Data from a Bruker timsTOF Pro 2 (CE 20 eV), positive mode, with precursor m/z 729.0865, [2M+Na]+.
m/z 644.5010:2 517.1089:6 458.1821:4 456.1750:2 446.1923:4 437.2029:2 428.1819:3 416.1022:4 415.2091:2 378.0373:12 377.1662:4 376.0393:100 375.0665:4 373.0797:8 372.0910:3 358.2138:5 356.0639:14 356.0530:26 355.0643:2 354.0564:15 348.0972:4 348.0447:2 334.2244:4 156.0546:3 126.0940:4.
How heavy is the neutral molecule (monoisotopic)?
353.0489
So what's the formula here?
C16H16ClNO4S
Substructure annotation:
sulfonamide; benzene ring; aryl chloride
Name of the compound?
4-(2-chlorophenoxy)-N-(oxolan-3-yl)benzene-1-sulfonamide
Tentative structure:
O=S(=O)(NC1CCOC1)c1ccc(Oc2ccccc2Cl)cc1
